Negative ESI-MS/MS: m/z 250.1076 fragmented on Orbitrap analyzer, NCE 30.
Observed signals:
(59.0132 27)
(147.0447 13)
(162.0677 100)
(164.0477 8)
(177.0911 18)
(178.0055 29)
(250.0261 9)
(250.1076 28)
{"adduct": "[M-H]-", "candidate_formulas": "C7H18N5O3P (+0.6 ppm), C14H18FNS (+1.9 ppm), C11H19F2NOS (-2.6 ppm), C13H17NO4 (-3.5 ppm); 5 CHNOPSFCl formulas within 5 ppm", "formula": "C13H17NO4", "fragments": "177.0911 C11H13O2-, 164.0477 C9H8O3-, 162.0677 C10H10O2-, 147.0447 C9H7O2-, 59.0132 C2H3O2-", "diagnostic_ions": "59.0132 = acetate or sugar cross-ring ion", "class": "Organoheterocyclic compounds > Tetrahydroisoquinolines", "smiles": "COc1cc2c(cc1OC)C(CC(=O)O)NCC2"}
